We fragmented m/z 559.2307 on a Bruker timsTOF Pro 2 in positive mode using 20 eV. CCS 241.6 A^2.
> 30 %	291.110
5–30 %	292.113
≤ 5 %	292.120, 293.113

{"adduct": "[2M+Na]+", "formula": "C16H16N2O2", "fragments": "291.110 C16H16N2NaO2+"}
